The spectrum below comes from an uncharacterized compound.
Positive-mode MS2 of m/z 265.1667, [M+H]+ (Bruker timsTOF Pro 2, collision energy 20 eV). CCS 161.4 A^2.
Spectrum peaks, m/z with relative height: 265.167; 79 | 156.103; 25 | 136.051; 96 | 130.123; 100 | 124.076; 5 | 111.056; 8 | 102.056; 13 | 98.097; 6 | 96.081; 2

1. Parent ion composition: C13H21N4O2+
2. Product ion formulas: 156.103 C8H14NO2+; 136.051 C6H6N3O+; 130.123 C7H16NO+
3. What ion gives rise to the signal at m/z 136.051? C6H6N3O+
4. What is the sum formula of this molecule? C13H20N4O2
5. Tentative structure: COCC1CCCN(C(=O)Nc2ccnc(C)n2)C1
6. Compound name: 3-(methoxymethyl)-N-(2-methylpyrimidin-4-yl)piperidine-1-carboxamide
